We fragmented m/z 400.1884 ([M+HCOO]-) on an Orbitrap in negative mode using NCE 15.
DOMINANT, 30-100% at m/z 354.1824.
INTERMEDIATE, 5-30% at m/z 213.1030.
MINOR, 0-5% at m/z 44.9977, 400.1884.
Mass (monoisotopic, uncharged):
355.1896
Which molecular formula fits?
C20H25N3O3
Annotate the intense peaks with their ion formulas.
354.1824 C20H24N3O3-; 213.1030 C13H13N2O-
Any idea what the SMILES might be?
c1ccc(C)c(C)c1Oc1ccc(NC(=O)NC2(C)CCOCC2)cn1
